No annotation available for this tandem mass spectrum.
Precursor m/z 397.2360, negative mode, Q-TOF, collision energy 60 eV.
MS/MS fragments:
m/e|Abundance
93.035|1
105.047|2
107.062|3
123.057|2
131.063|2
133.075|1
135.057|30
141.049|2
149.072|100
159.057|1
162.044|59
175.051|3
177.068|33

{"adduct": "[M-H]-", "formula": "C21H30N6O2", "smiles": "c1(CN(C)C)ccc(N2CCN(C(=O)CCc3c(C)nc(C)[nH]c3=O)CC2)nc1"}
